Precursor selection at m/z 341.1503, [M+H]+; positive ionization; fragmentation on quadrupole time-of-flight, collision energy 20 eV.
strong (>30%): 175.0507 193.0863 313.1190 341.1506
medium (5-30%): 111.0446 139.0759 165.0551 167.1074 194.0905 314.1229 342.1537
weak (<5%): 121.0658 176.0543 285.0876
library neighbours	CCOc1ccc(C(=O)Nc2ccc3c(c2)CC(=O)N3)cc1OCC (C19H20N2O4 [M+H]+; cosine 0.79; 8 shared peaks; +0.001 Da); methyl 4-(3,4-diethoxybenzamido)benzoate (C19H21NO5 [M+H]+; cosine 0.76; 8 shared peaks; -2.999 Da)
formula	C19H20N2O4
neutral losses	C2H4 (ethylene) to 313.1190
groups	amide, lactam, benzene ring
smiles	CCOc1ccc(C(=O)Nc2ccc3c(c2)C(=O)NC3)cc1OCC
